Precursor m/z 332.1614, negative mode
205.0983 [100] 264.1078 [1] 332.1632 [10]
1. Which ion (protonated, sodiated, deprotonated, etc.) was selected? [M-H]-
2. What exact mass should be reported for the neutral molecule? 333.1689
3. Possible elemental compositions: C15H25F2N3OS (+0.1 ppm), C17H23N3O4 (-0.5 ppm), C13H27F3NO3P (+1.8 ppm), C10H23N9O2S (-2.6 ppm), C8H22F3N9S (+4.7 ppm); 18 CHNOPSFCl formulas within 5 ppm
4. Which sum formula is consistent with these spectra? C17H23N3O4
5. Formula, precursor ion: C17H22N3O4-
6. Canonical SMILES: COC(=O)N1CCc2ccc(NC(=O)NC3CCOCC3)cc2C1
7. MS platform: Orbitrap ID-X
8. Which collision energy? 20% (normalized)
